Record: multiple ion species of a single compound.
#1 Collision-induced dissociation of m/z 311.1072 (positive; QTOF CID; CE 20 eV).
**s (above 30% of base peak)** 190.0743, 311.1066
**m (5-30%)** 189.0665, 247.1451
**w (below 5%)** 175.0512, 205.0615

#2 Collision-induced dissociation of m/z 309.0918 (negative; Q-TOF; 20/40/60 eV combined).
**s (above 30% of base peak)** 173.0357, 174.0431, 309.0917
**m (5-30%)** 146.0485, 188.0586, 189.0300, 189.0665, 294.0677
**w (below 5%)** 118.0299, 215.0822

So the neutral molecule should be 310.0999 from 311.1072 as [M+H]+, 310.0991 from 309.0918 as [M-H]-.
{"formula": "C14H18N2O4S", "fragments": "from the [M+H]+ precursor, 190.0743 C10H10N2O2+; 189.0665 C10H9N2O2+", "smiles": "c1(OC)ccc2nc(CS(=O)(=O)CCCC)[nH]c(=O)c2c1"}
